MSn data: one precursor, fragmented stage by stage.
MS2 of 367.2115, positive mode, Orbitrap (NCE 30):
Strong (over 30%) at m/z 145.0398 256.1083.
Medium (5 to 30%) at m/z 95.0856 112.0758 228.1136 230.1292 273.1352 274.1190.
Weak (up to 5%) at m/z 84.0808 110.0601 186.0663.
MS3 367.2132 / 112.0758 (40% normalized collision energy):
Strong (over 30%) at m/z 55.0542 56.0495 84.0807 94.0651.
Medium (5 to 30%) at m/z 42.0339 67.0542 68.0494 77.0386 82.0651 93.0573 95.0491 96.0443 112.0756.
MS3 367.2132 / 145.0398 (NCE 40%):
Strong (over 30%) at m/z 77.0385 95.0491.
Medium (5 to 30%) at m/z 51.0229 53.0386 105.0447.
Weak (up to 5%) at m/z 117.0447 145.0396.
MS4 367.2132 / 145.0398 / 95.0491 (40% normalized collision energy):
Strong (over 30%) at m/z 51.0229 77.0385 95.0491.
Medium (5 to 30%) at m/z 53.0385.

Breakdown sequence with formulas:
C21H27N4O2+, minus C15H17N3O gives C6H10NO+
C21H27N4O2+, minus C13H22N2O gives C8H5N2O+
1. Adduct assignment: [M+H]+
2. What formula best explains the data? C21H26N4O2
3. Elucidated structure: O=C(NCCC1=CCCC1)N1CCC(c2nc(-c3ccccc3)no2)CC1
